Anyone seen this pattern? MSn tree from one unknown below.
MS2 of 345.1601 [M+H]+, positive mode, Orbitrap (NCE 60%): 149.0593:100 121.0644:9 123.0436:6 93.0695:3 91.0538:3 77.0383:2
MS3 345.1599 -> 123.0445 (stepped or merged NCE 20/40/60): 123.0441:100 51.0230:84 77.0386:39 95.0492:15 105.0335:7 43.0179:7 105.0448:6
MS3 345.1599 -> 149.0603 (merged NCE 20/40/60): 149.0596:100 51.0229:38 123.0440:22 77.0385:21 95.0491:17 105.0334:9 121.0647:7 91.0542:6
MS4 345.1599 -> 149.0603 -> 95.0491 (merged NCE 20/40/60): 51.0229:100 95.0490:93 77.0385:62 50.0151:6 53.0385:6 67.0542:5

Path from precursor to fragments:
C19H22FN2O3+ -(C12H15FN2O)-> C7H7O2+
- Suggest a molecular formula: C19H21FN2O3
- Translate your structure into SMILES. Fc1ccc(OCC2CCN(Cc3ccc4c(c3)OCCO4)C2)nc1
